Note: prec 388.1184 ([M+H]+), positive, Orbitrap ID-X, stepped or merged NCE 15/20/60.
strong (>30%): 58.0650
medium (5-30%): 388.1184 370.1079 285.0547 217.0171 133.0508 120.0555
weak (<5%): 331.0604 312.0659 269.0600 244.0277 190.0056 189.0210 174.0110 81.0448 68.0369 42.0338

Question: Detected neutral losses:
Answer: H2O (water) to 370.1079
Question: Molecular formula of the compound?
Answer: C18H18ClN5O3
Question: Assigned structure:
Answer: CC(CO)NC(=O)c1cc(-c2ccc(Cl)cc2)nn(-c2cnn(C)c2)c1=O
